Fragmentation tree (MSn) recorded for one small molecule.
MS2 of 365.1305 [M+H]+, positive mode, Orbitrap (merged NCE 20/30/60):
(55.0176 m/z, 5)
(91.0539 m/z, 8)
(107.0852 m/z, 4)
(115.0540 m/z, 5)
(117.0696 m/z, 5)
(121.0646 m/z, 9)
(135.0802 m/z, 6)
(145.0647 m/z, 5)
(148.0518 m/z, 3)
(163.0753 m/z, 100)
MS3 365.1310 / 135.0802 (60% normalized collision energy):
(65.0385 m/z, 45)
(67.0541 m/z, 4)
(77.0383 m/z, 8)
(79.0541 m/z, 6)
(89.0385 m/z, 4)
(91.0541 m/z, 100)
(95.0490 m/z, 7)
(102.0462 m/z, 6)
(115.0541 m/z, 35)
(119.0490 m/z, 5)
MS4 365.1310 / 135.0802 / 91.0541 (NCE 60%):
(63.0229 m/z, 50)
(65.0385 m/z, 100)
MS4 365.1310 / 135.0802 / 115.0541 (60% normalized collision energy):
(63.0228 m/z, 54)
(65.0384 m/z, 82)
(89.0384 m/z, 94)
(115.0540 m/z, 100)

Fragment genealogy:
C18H19F2N2O4+, minus C9H8F2N2O3 gives C9H11O+, minus C2H4O gives C7H7+
C18H19F2N2O4+, minus C9H8F2N2O3 gives C9H11O+, minus H4O gives C9H7+
Formula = C18H18F2N2O4
Smiles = CCc1c(C(=O)NNC(=O)C(O)c2cc(F)cc(F)c2)ccc(O)c1C
